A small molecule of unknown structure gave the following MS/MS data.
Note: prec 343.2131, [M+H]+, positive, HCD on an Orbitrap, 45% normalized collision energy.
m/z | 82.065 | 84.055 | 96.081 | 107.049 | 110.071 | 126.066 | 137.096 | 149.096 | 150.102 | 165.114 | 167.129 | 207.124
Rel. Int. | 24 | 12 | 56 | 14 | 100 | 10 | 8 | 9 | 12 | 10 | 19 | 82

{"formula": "C19H26N4O2", "smiles": "c1(OCC(=O)N2CCC(c3nncn3C)CC2)cccc(C(C)C)c1"}
